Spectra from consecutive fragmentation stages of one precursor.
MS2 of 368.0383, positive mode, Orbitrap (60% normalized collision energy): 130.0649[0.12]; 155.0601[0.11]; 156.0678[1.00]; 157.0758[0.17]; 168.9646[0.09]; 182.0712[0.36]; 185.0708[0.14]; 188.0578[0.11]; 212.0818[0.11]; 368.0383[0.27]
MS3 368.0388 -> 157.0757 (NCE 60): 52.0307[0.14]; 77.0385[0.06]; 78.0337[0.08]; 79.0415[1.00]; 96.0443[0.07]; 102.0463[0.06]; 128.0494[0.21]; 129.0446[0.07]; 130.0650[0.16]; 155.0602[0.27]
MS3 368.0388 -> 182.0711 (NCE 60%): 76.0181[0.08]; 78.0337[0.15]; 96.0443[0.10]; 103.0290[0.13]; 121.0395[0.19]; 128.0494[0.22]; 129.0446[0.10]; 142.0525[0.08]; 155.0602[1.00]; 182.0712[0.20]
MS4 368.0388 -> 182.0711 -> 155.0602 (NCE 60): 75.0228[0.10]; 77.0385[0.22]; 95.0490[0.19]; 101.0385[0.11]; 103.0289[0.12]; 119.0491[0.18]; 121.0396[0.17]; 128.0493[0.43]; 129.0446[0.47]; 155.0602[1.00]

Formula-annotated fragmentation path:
C18H15BrN3O+ -(C8H6BrNO)-> C10H9N2+
C18H15BrN3O+ -(C7H7BrO)-> C11H8N3+ -(CHN)-> C10H7N2+
1. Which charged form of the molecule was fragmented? [M+H]+
2. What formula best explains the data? C18H14BrN3O
3. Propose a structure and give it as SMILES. O=C(NCc1ccccc1Br)c1ccc(-c2cccnc2)nc1
4. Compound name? N-[(2-BROMOPHENYL)METHYL]-[2,3'-BIPYRIDINE]-5-CARBOXAMIDE
